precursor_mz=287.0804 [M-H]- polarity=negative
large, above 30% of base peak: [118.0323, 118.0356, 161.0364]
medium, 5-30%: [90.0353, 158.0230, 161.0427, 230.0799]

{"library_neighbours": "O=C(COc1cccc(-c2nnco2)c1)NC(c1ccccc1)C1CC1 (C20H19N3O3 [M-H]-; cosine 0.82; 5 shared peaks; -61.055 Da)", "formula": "C13H12N4O4", "rdbe": "10", "smiles": "c1(-c2nnco2)ccc(OCC(=O)N2CCNC2=O)cc1", "instrument": "Bruker timsTOF Pro 2", "collision_energy": "20/40/60 eV combined", "ccs": "169.5"}
